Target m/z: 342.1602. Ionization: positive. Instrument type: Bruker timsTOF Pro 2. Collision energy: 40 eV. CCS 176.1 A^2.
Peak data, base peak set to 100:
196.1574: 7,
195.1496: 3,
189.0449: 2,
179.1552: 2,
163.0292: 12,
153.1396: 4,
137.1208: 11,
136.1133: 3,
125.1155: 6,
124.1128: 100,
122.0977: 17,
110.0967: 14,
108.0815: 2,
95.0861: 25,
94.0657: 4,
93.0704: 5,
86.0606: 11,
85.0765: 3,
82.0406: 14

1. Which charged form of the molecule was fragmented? [M+H]+
2. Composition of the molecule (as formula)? C14H23N5O3S
3. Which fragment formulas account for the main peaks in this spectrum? 124.1128 C8H14N+; 122.0977 C8H12N+; 95.0861 C7H11+
4. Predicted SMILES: C1CN(S(=O)(=O)c2cnnn2C)CC2(CCCCC2)N1C(C)=O
